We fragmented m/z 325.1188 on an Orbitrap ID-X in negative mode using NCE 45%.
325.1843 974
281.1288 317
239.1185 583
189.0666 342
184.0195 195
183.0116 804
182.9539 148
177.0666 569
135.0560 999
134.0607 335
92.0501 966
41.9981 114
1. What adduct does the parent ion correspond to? [M-H]-
2. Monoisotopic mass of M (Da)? 326.1267
3. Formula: C18H18N2O4
4. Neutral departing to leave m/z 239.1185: C3H2O3
